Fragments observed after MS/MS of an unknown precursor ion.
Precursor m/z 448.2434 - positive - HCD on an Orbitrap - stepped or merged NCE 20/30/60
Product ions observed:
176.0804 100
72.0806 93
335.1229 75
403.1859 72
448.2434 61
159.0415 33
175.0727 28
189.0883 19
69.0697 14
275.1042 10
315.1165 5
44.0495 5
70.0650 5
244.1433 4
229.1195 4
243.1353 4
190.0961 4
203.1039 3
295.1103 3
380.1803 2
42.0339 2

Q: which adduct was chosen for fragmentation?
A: [M+H]+
Q: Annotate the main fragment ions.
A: 403.1859 C20H22F3N6+, 335.1229 C15H14F3N6+, 315.1165 C15H13F2N6+, 229.1195 C11H13N6+, 72.0806 C4H10N+, 70.0650 C4H8N+, 69.0697 C5H9+, 44.0495 C2H6N+
Q: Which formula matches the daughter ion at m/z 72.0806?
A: C4H10N+
Q: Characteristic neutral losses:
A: C2H7N (dimethylamine or ethylamine) to 403.1859
Q: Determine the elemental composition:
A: C22H28F3N7
Q: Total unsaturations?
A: 11
Q: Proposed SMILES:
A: C(F)(F)(F)c1cccc(CNc2nc(NCCN(C)C)nc3c2ncn3C(C)C2CC2)c1
